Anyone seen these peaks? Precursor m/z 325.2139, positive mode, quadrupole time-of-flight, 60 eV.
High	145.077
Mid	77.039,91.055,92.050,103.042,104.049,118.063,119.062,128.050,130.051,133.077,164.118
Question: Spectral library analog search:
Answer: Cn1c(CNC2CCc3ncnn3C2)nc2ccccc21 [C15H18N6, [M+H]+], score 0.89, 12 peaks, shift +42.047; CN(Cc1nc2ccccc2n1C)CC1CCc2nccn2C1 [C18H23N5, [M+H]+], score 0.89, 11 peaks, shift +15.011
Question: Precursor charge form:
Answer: [M+H]+
Question: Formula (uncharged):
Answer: C18H24N6
Question: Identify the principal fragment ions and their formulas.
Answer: 145.077 C9H9N2+, 133.077 C8H9N2+, 77.039 C6H5+
Question: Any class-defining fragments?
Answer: 77.039 = phenyl
Question: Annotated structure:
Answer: CC(C)c1nc2n(n1)CC(NCc1nc3ccccc3n1C)CC2
